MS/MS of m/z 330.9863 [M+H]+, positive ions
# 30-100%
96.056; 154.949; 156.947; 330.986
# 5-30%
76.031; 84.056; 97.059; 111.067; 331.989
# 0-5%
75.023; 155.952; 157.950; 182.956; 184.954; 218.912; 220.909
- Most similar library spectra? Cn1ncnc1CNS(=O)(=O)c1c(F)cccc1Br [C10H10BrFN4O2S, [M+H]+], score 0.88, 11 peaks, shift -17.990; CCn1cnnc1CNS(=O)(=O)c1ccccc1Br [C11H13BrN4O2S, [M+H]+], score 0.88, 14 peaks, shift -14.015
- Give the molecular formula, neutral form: C10H11BrN4O2S
- Peak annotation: 218.912 C6H4BrO2S+; 154.949 C6H4Br+; 111.067 C4H7N4+; 96.056 C4H6N3+; 84.056 C3H6N3+; 76.031 C6H4+; 75.023 C6H3+
- For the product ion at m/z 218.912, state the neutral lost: C4H8N4
- What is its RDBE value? 7
- Proposed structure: Cn1ncnc1CNS(=O)(=O)c1ccccc1Br
- Instrument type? Bruker timsTOF Pro 2
- Collision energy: stepped 20/40/60 eV
- Collision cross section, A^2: 160.3
